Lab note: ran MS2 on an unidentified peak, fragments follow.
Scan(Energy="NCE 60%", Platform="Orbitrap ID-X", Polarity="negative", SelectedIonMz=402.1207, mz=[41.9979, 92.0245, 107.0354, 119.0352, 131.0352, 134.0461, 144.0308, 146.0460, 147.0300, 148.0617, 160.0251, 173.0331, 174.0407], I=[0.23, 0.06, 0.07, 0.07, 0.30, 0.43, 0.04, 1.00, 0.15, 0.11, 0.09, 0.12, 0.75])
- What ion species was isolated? [M-H]-
- What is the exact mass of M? 403.1281
- Precursor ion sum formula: C21H16N5O4-
- Assigned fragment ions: 41.9979 CNO-
- Give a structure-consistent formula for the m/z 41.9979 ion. CNO-
- Proposed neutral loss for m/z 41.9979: C20H16N4O3
- Substructure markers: 41.9979 = cyanate
- What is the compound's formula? C21H17N5O4
- Rings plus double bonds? 16
- Structural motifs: carboxylic acid, carbamate, benzene ring, imidazole, pyrimidine
- Resolved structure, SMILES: O=C(O)Cn1cnc2c(NC(=O)OC(c3ccccc3)c3ccccc3)ncnc21
